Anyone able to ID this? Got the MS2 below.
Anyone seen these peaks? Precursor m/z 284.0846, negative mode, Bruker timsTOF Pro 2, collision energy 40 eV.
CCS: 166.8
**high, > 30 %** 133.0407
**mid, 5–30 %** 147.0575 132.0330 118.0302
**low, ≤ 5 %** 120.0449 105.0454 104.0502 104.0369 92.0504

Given [M-H]-, one obtains M = 284.0846 + 1.0073 = 285.0919 Da.
formula_candidates=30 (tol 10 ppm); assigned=C15H12FN3O2; error=+1.8 ppm; rdbe=11
How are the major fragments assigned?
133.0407 C7H5N2O-, loss of C8H6FNO
132.0330 C7H4N2O-, loss of C8H7FNO
120.0449 C7H6NO-, loss of C8H5FN2O
118.0302 C7H4NO-, loss of C8H7FN2O
105.0454 C6H5N2-, loss of C9H6FNO2
Fragmentation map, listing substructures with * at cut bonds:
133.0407 *n1ccc(C)c(C#N)c1=O
132.0330 *n1ccc(C)c(C#N)c1=O
118.0302 *C(=O)Nc1ccccc1*
Our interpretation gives 2-(3-cyano-4-methyl-2-oxo-1,2-dihydropyridin-1-yl)-N-(2-fluorophenyl)acetamide (C15H12FN3O2): c1cn(CC(=O)Nc2ccccc2F)c(=O)c(C#N)c1C
